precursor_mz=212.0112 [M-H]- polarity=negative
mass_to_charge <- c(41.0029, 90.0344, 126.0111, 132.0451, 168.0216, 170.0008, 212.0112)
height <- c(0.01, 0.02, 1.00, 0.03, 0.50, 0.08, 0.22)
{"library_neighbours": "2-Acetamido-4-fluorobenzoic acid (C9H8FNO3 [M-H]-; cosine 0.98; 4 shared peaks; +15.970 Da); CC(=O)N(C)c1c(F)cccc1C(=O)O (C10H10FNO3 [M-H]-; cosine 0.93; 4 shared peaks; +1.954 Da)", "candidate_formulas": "C7H4FN3O4 (-0.5 ppm), C7H10ClF2NS (-2.7 ppm), C9H8ClNO3 (-3.7 ppm); 7 CHNOPSFCl formulas within 5 ppm", "formula": "C9H8ClNO3", "precursor_ion": "C9H7ClNO3-", "fragments": "170.0008 C7H5ClNO2-, 168.0216 C8H7ClNO-, 126.0111 C6H5ClN-", "name": "2-acetamido-4-chlorobenzoic acid", "smiles": "CC(=O)Nc1cc(Cl)ccc1C(=O)O", "instrument": "Orbitrap ID-X", "collision_energy": "NCE 20/30/60 merged"}
